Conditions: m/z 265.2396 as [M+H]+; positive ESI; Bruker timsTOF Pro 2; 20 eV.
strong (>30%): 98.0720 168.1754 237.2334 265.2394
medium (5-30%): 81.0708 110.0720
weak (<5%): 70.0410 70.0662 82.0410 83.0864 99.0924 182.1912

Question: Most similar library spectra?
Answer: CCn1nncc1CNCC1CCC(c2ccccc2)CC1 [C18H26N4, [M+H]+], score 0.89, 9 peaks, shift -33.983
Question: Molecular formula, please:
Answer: C15H28N4
Question: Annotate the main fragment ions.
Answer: 168.1754 C11H22N+, 110.0720 C5H8N3+, 98.0720 C4H8N3+, 83.0864 C6H11+, 82.0410 C3H4N3+, 81.0708 C6H9+, 70.0662 C4H8N+, 70.0410 C2H4N3+
Question: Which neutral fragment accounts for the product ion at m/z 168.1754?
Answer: C4H7N3
Question: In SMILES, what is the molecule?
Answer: CCn1nncc1CNCC1CCC(C(C)C)CC1
Question: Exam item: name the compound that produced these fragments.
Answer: [(1-ethyl-1H-1,2,3-triazol-5-yl)methyl]({[4-(propan-2-yl)cyclohexyl]methyl})amine
